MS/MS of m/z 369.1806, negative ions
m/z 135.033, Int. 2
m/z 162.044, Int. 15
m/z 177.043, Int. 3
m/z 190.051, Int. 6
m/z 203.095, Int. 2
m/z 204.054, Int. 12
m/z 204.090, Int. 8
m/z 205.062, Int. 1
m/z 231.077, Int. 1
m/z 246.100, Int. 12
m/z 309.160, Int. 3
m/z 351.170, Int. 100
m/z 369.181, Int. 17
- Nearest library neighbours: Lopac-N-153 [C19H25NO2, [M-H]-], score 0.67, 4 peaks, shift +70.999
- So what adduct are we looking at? [M-H]-
- Possible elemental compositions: C20H29F2O2P (+1.5 ppm), C21H26N2O4 (-3.7 ppm), C9H23F5N8O2 (+4.0 ppm); 30 CHNOPSFCl formulas within 5 ppm
- Which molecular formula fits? C21H26N2O4
- Fragmentation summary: 351.170 C21H23N2O3-; 246.100 C13H14N2O3-; 162.044 C8H6N2O2-
- IHD? 10
- Structure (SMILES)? Cc1ccccc1CC(C)(C)NCC(O)c1ccc(O)c2c1OCC(=O)N2
- Instrument: Orbitrap ID-X
- Collision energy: 30% (normalized)
